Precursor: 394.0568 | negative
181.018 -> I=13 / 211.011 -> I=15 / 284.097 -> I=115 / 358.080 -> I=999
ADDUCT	[M+Cl]-
CANDIDATE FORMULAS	C16H17N5OS2 (-0.1 ppm), C13H18N3O7P (-2.3 ppm), C19H16F2NO2P (-3.5 ppm), C11H17F3N3O5P (+4.5 ppm); 54 CHNOPSFCl formulas within 5 ppm
FORMULA	C16H17N5OS2
PRECURSOR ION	C16H17ClN5OS2-
FRAGMENTS	358.080 C16H16N5OS2-; 284.097 C14H14N5S-
NEUTRAL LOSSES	ClH (hydrogen chloride) to 358.080
SMILES	CSc1nc(N)nc(SCC(=O)Nc2c(C)cccc2C)c1C#N
INSTRUMENT	Orbitrap ID-X
COLLISION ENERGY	15% (normalized)
